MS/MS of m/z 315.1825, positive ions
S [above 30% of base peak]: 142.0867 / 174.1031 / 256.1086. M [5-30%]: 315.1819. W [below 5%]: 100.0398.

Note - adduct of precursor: [M+H]+. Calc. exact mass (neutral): 314.1743. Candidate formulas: C11H28Cl2N6 (-0.1 ppm), C16H27ClN2O2 (-2.8 ppm), C17H22N4O2 (+3.0 ppm), C12H23ClN8 (+5.7 ppm), C11H27ClN4O4 (+10.0 ppm); 28 CHNOPSFCl formulas within 10 ppm. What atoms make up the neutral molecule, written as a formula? C17H22N4O2. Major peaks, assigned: 256.1086 C14H14N3O2+; 174.1031 C10H12N3+; 142.0867 C7H12NO2+. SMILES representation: C(CC(=O)Nc1ccnn1-c1ccccc1C)C(=O)NCCC. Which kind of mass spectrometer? Bruker timsTOF Pro 2. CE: 20 eV. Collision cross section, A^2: 173.1.
